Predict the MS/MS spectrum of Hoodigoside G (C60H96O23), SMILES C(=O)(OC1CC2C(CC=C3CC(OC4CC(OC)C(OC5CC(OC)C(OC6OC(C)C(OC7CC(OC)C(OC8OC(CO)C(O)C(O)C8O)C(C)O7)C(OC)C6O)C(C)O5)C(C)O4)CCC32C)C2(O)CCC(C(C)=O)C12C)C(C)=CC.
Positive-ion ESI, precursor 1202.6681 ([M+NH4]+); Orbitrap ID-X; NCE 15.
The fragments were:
* 95.049;28
* 97.065;40
* 113.060;100
* 145.086;46
* 189.077;12
* 225.113;26
* 273.134;25
* 275.113;48
* 295.207;17
* 313.217;44
* 413.272;14
* 457.296;11
